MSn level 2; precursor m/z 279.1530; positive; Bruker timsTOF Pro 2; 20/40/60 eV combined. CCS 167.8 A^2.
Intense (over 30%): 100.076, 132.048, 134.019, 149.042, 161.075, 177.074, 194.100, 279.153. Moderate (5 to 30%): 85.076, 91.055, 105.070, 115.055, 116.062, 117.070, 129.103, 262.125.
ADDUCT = [M+H]+
FORMULA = C15H22N2OS
SMILES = CC(CN)C(=O)N1CCSC(C)C1c1ccccc1
NAME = 3-amino-2-methyl-1-(2-methyl-3-phenylthiomorpholin-4-yl)propan-1-one
